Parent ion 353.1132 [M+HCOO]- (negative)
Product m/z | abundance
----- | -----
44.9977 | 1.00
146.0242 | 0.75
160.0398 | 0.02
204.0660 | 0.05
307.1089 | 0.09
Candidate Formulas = C12H17N6O2P (-0.2 ppm), C13H16F4N2O2 (+0.7 ppm), C18H19ClF2 (+2.1 ppm), C8H14F2N8O3 (-2.3 ppm), C18H16N2O3 (-3.6 ppm); 22 CHNOPSFCl formulas within 5 ppm
Formula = C18H16N2O3
Neutral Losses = CH2O2 (formic acid from the adduct) to 307.1089
Smiles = N#Cc1cccc(C(=O)OCC(=O)NCCc2ccccc2)c1
Instrument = Orbitrap ID-X
Collision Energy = NCE 20
